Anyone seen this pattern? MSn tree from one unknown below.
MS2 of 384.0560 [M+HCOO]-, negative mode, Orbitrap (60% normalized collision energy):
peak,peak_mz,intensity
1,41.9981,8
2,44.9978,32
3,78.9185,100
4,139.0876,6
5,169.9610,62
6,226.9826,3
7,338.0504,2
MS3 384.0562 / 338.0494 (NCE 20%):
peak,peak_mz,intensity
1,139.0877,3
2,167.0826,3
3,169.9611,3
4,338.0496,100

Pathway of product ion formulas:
C15H19BrN3O4-, minus CH2O2 gives C14H17BrN3O2-
Question: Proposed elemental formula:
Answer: C14H18BrN3O2
Question: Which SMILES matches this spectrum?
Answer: NC(=O)C1CCN(CC(=O)Nc2ccc(Br)cc2)CC1
